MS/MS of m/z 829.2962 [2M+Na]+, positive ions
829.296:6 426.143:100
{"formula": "C23H21N3O4", "instrument": "Bruker timsTOF Pro 2", "collision_energy": "stepped 20/40/60 eV", "ccs": "284.9"}
